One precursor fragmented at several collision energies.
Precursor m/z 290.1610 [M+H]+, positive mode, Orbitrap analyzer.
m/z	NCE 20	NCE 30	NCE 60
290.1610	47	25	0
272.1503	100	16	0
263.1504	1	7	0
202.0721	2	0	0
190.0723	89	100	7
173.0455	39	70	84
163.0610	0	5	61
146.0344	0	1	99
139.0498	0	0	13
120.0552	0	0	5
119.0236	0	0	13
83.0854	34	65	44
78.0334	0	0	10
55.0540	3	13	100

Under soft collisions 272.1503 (C14H18N5O+) leads; under hard collisions 55.0540 (C4H7+) leads.
{"fragments": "272.1503 C14H18N5O+, 190.0723 C8H8N5O+, 173.0455 C8H5N4O+, 119.0236 C6H3N2O+, 83.0854 C6H11+, 78.0334 C5H4N+, 55.0540 C4H7+", "formula": "C14H19N5O2", "smiles": "CC(C)(O)C(C)(C)NC(=O)c1ccc(-n2cncn2)nc1"}
